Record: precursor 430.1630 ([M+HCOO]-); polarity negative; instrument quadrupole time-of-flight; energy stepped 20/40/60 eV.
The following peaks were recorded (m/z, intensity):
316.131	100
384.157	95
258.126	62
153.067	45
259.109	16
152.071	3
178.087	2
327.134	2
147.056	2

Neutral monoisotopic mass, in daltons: 385.1638. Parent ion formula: C21H24N3O7-. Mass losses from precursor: CH2O2 (formic acid from the adduct) to 384.157. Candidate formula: C20H23N3O5. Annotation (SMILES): NC(=O)COc1cccc(CNC(=O)C2CCCCN2C(=O)c2ccco2)c1.
